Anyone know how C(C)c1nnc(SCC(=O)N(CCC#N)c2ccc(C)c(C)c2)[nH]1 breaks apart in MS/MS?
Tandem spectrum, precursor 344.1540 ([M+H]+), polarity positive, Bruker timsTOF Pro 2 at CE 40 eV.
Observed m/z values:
# LOW ABUNDANCE (up to 5%)
144.040 / 86.006 / 98.072 [C4H8N3+]
# LESS ABUNDANT (5 to 30%)
170.039 [C6H8N3OS+] / 113.017 [C4H5N2S+] / 134.097 [C9H12N+] / 83.061 [C4H7N2+] / 146.097 [C10H12N+] / 121.089 [C8H11N+]
# ABUNDANT (over 30%)
142.044 [C5H8N3S+]
